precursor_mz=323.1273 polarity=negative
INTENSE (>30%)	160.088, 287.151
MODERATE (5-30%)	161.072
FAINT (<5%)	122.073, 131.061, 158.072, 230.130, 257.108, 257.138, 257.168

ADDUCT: [M+Cl]-
FORMULA: C15H20N4O2
SMILES: Cc1ccc2[nH]c(CNC(=O)C3NCCOC3C)nc2c1
INSTRUMENT: Bruker timsTOF Pro 2
COLLISION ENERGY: 20/40/60 eV combined
CCS: 189.6
